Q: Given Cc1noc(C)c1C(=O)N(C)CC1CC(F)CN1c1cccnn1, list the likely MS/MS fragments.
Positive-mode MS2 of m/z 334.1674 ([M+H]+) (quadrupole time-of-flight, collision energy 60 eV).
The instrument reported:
Ion m/z, Abund %, Ion
79.0297, 4, 
80.0501, 14, 
81.0453, 9, 
82.0293, 100, 
82.0657, 4, C5H8N+
93.0450, 4, C5H5N2+
96.0807, 5, C6H10N+
106.0658, 3, 
108.0558, 10, C5H6N3+
117.0570, 3, 
119.0603, 5, C7H7N2+
120.0560, 11, C6H6N3+
124.0397, 25, C6H6NO2+
131.0603, 3, C8H7N2+
132.0575, 18, 
133.0766, 6, C8H9N2+
134.0718, 4, C7H8N3+
158.0719, 3, 
160.0874, 84, C9H10N3+
180.0936, 33, C9H11FN3+
Collision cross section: 176.6
